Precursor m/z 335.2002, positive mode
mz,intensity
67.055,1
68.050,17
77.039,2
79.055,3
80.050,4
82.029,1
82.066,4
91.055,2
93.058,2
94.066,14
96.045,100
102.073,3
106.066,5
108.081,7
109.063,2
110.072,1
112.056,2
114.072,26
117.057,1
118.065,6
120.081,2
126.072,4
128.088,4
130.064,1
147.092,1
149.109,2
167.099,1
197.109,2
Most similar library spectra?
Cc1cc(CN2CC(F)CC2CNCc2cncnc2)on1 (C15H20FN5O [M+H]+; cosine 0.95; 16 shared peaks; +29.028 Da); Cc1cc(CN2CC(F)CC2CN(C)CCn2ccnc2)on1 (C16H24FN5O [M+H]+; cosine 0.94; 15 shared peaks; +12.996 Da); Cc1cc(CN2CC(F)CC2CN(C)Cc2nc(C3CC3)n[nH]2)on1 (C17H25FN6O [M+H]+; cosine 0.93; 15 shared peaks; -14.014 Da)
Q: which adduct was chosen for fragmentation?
[M+H]+
Determine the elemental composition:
C16H23FN6O
Assign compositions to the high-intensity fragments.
114.072 C6H9FN+, 96.045 C5H6NO+, 68.050 C4H6N+
In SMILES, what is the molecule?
Cc1cc(CN2CC(F)CC2CN(C)Cc2nccc(N)n2)on1
Instrument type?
Bruker timsTOF Pro 2
CE:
60 eV
Collision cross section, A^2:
173.8
